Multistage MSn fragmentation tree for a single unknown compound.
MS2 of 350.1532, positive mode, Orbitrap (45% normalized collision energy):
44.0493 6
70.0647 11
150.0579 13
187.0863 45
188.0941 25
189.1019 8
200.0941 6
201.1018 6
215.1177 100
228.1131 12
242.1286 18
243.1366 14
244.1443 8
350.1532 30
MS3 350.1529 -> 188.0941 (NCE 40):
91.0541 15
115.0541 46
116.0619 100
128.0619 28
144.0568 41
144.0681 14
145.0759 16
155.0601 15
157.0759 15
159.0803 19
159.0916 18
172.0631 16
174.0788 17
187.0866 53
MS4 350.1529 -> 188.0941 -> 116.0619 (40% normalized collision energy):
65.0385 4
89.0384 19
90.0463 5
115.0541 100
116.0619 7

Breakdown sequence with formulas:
C17H24N3O3S+ -(C6H12NO2S)-> C11H12N2O+
{"adduct": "[M+H]+", "formula": "C17H23N3O3S", "smiles": "CCCS(=O)(=O)N1CCCn2nc(-c3cccc(OC)c3)cc2C1", "name": "2-(3-METHOXYPHENYL)-5-(PROPANE-1-SULFONYL)-4H,5H,6H,7H,8H-PYRAZOLO[1,5-A][1,4]DIAZEPINE"}
